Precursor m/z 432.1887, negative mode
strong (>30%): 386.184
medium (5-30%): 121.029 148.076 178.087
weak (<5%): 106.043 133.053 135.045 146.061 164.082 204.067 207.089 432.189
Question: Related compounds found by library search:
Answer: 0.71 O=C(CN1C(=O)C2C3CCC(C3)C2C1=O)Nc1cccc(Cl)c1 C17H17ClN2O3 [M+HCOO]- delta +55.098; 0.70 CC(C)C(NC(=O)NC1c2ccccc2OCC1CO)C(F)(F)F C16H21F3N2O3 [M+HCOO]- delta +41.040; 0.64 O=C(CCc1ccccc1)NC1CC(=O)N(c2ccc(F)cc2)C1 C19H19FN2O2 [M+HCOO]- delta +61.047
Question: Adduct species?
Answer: [M+HCOO]-
Question: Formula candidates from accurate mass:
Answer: C17H33ClF2NO2P (-0.1 ppm), C19H25N5O4 (-0.4 ppm), C11H26FN7O7 (+7.0 ppm); 71 CHNOPSFCl formulas within 10 ppm
Question: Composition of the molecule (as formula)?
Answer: C19H25N5O4
Question: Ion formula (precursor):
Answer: C20H26N5O6-
Question: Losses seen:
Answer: CH2O2 (formic acid from the adduct) to 386.184
Question: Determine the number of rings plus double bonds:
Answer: 10
Question: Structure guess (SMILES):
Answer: COCc1nc2n(n1)CC(NC(=O)N1CCOC(c3cccc(O)c3)C1)CC2
Question: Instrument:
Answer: Bruker timsTOF Pro 2
Question: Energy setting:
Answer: stepped 20/40/60 eV
Question: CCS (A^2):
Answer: 208.4
